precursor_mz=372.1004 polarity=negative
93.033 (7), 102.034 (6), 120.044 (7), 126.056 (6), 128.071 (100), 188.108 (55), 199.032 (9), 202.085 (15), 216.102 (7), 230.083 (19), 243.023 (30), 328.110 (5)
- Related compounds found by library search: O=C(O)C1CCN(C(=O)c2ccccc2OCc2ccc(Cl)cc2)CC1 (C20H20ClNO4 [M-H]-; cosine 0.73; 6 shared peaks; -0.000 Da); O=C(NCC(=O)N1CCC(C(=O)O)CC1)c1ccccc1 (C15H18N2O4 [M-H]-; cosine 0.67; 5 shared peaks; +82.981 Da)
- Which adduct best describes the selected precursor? [M-H]-
- What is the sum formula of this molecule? C20H20ClNO4
- Product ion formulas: 243.023 C14H8ClO2-; 188.108 C12H14NO-; 128.071 C6H10NO2-
- Candidate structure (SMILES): O=C(O)C1CCN(C(=O)c2ccccc2OCc2ccccc2Cl)CC1
- Title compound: 1-{2-[(2-chlorophenyl)methoxy]benzoyl}piperidine-4-carboxylic acid
- Instrument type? Bruker timsTOF Pro 2
- Which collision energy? 40 eV
- Collision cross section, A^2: 198.9
